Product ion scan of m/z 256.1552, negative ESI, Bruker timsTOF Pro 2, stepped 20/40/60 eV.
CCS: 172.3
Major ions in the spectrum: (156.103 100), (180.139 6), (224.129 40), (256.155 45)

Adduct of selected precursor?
[M-H]-
Q: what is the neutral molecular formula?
C13H23NO4
Tentative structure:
COC(C)CC(=O)N1CCCC(CCC(=O)O)C1
